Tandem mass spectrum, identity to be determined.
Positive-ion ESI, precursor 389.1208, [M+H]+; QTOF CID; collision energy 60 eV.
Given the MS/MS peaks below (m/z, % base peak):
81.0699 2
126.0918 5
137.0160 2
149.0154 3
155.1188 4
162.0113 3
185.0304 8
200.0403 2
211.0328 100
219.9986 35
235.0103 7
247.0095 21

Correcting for [M+H]+, the parent compound comes out at 389.1208 - 1.0073 = 388.1135 Da.
formula_candidates=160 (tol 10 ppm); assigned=C19H21ClN4OS; error=+2.7 ppm; rdbe=11
Interpretation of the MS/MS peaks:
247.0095 C12H8ClN2S+, loss of C7H14N2O
235.0103 C11H8ClN2S+, loss of C8H14N2O
211.0328 C12H7N2S+, loss of C7H15ClN2O
155.1188 C8H15N2O+, loss of C11H7ClN2S
126.0918 C7H12NO+, loss of C12H10ClN3S
Give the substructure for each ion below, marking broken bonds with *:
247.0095 *Cc1c(-c2ccc(Cl)cc2)nc2sccn12
235.0103 *c1c(-c2ccc(Cl)cc2)nc2sccn12
211.0328 *Cc1c(-c2ccc(*)cc2)nc2sccn12
155.1188 *CN1CCCC(CC(N)=O)C1
Confirmed: c1(-c2ccc(Cl)cc2)nc2sccn2c1CN1CCCC(CC(N)=O)C1 (C19H21ClN4OS).
